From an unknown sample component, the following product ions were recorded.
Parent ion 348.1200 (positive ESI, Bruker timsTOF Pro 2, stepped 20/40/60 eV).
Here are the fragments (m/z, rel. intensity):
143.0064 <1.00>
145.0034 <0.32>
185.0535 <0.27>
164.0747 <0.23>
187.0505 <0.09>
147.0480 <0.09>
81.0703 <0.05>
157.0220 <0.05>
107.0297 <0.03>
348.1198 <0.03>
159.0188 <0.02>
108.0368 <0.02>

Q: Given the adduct [M+H]+, what is the neutral mass? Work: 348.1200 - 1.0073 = 347.1127 Da.
75 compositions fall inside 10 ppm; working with C16H23ClFNO2S (+1.5 ppm; RDBE 5).
Going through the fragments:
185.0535 C10H11ClF+, loss of C6H13NO2S
164.0747 C6H14NO2S+, loss of C10H10ClF
157.0220 C8H7ClF+, loss of C8H17NO2S
147.0480 C6H11O2S+, loss of C10H13ClFN
143.0064 C7H5ClF+, loss of C9H19NO2S
107.0297 C7H4F+, loss of C9H20ClNO2S
81.0703 C6H9+, loss of C10H15ClFNO2S
Parts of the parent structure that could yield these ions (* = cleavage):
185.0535 *C(c1ccc(Cl)cc1F)C(C)C
164.0747 *NCC1CCS(=O)(=O)CC1
147.0480 *CC1CCS(=O)(=O)CC1
143.0064 *C(*)c1ccc(Cl)cc1F
These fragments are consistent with 4-({[1-(4-chloro-2-fluorophenyl)-2-methylpropyl]amino}methyl)-1lambda6-thiane-1,1-dione, C16H23ClFNO2S (CC(C)C(NCC1CCS(=O)(=O)CC1)c1ccc(Cl)cc1F).
